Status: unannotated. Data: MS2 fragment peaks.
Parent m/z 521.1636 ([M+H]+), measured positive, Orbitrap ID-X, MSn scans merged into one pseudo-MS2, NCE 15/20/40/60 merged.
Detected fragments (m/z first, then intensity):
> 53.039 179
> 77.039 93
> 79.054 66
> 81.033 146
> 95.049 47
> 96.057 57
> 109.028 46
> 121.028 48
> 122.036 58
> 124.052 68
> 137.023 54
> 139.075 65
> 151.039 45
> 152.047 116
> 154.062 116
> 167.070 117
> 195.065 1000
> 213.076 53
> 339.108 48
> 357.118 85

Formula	C25H28O12
Groups	carboxylic acid; ester; alcohol; methoxy; glycoside; benzene ring
Smiles	COc1cc(C(=O)OCC2OC(Oc3ccccc3C=CC(=O)O)C(O)C(O)C2O)cc(OC)c1OC
